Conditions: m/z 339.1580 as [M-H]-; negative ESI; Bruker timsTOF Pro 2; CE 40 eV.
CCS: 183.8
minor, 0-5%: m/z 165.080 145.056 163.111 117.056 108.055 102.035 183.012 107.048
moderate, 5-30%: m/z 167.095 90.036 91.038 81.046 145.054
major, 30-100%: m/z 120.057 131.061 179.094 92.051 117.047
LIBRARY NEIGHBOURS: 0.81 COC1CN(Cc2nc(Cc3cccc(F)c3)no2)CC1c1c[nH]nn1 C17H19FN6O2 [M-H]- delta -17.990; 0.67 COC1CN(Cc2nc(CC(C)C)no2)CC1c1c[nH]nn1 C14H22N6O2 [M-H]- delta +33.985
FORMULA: C17H20N6O2
RDBE: 11
SMILES: COC1CN(Cc2nc(Cc3ccccc3)no2)CC1c1c[nH]nn1
